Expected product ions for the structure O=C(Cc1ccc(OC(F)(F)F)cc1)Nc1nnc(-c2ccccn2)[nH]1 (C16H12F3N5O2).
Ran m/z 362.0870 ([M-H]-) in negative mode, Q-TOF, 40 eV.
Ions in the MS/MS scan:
- Medium (5-30%): 84.992, 132.022, 201.017
- Large (>30%): 160.063, 186.042
CCS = 187.6
